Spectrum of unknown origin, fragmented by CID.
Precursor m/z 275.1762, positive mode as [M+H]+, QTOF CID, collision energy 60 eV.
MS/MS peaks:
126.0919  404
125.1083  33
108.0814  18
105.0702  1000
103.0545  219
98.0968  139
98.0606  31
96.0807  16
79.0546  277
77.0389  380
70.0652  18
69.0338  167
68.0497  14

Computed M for [M+H]+: 275.1762 - 1.0073 = 274.1689
9 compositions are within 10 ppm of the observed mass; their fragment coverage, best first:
C16H22N2O2 +2.9 ppm, 100%
C9H19FN8O +8.5 ppm, 92%
C9H22N8S +0.4 ppm, 70%
Preferred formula C16H22N2O2 -- +2.9 ppm, RDBE 7, strongest fragment support.
With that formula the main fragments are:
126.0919 C7H12NO+, loss of C9H11NO
105.0702 C8H9+, loss of C8H14N2O2
103.0545 C8H7+, loss of C8H16N2O2
98.0968 C6H12N+, loss of C10H11NO2
79.0546 C6H7+, loss of C10H16N2O2
77.0389 C6H5+, loss of C10H18N2O2; phenyl
69.0338 C4H5O+, loss of C12H18N2O
Possible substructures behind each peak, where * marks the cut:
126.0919 *C(C)CN1CCCC1=O
105.0702 *Cc1cccc(C)c1
103.0545 *Cc1cccc(C)c1
79.0546 *c1cccc(*)c1
Our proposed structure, Cc1cccc(CC(=O)NC(C)CN2CCCC2=O)c1, matches the formula C16H22N2O2.
